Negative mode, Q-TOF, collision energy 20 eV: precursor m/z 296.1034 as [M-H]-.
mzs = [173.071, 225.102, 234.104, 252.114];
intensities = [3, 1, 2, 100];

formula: C16H15N3O3
fragments: 252.114 C15H14N3O-; 173.071 C10H9N2O-
neutral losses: CO2 (carbon dioxide) to 252.114
name: 6-[(3-cyclopropyl-4-methylpyridin-2-yl)carbamoyl]pyridine-2-carboxylic acid
smiles: Cc1ccnc(NC(=O)c2cccc(C(=O)O)n2)c1C1CC1
